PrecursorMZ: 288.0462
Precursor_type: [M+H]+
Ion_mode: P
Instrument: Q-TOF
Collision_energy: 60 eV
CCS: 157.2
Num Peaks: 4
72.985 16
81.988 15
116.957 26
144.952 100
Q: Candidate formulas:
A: C12H14ClNO3S (+2.2 ppm), C7H9ClF3N5O2 (-2.7 ppm), C11H14NO4PS (+2.8 ppm); 47 CHNOPSFCl formulas within 10 ppm
Q: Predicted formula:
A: C12H14ClNO3S
Q: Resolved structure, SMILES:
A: CC1CCC(C(=O)O)N(C(=O)c2sccc2Cl)C1
